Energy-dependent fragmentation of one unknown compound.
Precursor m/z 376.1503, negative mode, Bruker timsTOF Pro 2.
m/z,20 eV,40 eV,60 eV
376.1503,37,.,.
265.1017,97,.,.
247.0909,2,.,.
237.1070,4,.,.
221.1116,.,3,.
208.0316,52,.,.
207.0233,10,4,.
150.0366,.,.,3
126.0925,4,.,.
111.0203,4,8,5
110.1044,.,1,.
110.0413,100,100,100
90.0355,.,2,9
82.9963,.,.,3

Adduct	[M-H]-
Formula	C19H24FN3O2S
Smiles	CC(C)(C)N(CC(=O)NCc1cccs1)CC(=O)Nc1ccc(F)cc1
